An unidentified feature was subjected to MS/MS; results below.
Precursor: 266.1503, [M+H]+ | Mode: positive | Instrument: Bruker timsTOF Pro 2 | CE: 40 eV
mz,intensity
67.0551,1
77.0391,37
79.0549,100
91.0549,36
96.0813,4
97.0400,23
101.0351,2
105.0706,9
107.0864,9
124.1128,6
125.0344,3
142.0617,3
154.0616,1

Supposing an [M+H]+ ion, M works out to 266.1503 - 1.0073 = 265.1430 Da.
The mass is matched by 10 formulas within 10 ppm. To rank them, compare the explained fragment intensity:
C13H19N3O3 +1.4 ppm, 100%
C11H16FN7 -7.9 ppm, 87%
C7H20N7O2P +5.3 ppm, 65%
A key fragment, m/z 142.0617, matches C5H8N3O2+ derived from C13H19N3O3 and has no counterpart in C11H16FN7.
Scoring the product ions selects C13H19N3O3 (mass error +1.4 ppm, RDBE 6).
Reading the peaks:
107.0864 C8H11+, loss of C5H9N3O3
97.0400 C4H5N2O+, loss of C9H15NO2
91.0549 C7H7+, loss of C6H13N3O3
79.0549 C6H7+, loss of C7H13N3O3
77.0391 C6H5+, loss of C7H15N3O3
Fragmentation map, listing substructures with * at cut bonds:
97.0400 *Cc1nonc1C
These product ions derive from C(C(=O)N1CCC(O)CC12CCC2)c1nonc1C, molecular formula C13H19N3O3.
